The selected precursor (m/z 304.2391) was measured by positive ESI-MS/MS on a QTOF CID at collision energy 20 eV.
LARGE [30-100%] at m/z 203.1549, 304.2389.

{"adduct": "[M+H]+", "neutral_mass": "303.2311", "candidate_formulas": "C18H29N3O (+2.5 ppm), C16H34NO2P (-2.9 ppm), C15H33N3OS (-8.6 ppm); 6 CHNOPSFCl formulas within 10 ppm", "formula": "C18H29N3O", "fragments": "203.1549 C13H19N2+", "name": "N-(2-methylpropyl)-2-{4-[(pyridin-3-yl)methyl]piperidin-1-yl}propanamide", "smiles": "CC(C)CNC(=O)C(C)N1CCC(Cc2cccnc2)CC1"}
